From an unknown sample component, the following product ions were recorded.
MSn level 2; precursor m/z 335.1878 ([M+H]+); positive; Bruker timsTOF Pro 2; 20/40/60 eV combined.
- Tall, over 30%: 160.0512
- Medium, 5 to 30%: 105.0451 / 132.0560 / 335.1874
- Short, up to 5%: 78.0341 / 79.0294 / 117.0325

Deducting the [M+H]+ adduct from the precursor gives 335.1878 - 1.0073 = 334.1805 Da.
29 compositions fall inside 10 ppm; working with C20H22N4O (+3.5 ppm; RDBE 12).
Consistent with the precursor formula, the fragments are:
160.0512 C8H6N3O+, loss of C12H17N
132.0560 C7H6N3+, loss of C13H17NO
Likely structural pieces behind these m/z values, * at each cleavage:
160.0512 *C(=O)c1c(C)nn2cccnc12
132.0560 *c1c(C)nn2cccnc12
The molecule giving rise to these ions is Cc1ccccc1C1CC(C)N(C(=O)c2c(C)nn3cccnc23)C1 (C20H22N4O).
